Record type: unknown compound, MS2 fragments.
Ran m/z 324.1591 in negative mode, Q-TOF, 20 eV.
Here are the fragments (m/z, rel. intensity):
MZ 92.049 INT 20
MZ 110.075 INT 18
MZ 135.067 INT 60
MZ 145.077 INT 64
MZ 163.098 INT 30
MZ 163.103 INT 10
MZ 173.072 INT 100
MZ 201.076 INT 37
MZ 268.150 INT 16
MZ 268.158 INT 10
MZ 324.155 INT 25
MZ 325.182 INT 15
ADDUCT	[M-H]-
FRAGMENTS	163.098 C8H11N4-, 135.067 C6H7N4-, 110.075 C5H8N3-
FORMULA	C16H19N7O
SMILES	CC(C)c1nnc2n1CCN(C(=O)Cn1nnc3ccccc31)C2
